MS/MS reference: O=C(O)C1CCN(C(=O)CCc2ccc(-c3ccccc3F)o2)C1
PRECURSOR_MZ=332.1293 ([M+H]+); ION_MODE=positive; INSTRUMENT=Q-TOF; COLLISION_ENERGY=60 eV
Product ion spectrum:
strong (>30%): 123.025 127.055 146.053 [C10H7F+] 175.056 [C11H8FO+]
medium (5-30%): 70.065 [C4H8N+] 95.030 [C6H4F+] 98.061 [C5H8NO+] 145.046 [C10H6F+]
weak (<5%): 68.049 [C4H6N+] 69.033 [C4H5O+] 75.023 [C6H3+] 109.045 [C7H6F+] 121.047 122.061 133.045 [C9H6F+]
